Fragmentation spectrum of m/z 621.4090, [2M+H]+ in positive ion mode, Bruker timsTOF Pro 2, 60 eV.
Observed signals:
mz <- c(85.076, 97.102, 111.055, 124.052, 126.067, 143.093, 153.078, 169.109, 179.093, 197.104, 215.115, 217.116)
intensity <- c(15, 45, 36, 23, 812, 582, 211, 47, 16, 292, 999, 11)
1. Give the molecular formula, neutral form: C15H26N4O3
2. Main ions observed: 215.115 C8H15N4O3+; 143.093 C5H11N4O+; 126.067 C5H8N3O+
3. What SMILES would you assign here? CC(OC1CCCCCC1)C(=O)NCCCc1nc(=O)[nH][nH]1
4. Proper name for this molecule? 2-(cycloheptyloxy)-N-[3-(5-oxo-2,5-dihydro-1H-1,2,4-triazol-3-yl)propyl]propanamide
